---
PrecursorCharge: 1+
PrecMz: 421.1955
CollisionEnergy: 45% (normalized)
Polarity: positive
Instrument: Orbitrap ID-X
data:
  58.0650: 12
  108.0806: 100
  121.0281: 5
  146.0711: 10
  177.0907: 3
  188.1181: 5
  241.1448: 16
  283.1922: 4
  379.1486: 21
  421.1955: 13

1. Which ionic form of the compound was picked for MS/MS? [M+H]+
2. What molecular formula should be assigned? C20H23F3N6O
3. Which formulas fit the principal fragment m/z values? 379.1486 C17H18F3N6O+; 241.1448 C14H17N4+; 108.0806 C7H10N+
4. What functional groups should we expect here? tertiary amine, benzene ring, pyrrolidine, imidazole, trifluoromethyl
5. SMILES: CC(C)n1c(N2CC3CN(Cc4nnc(C(F)(F)F)o4)CC3C2)nc2ccccc21
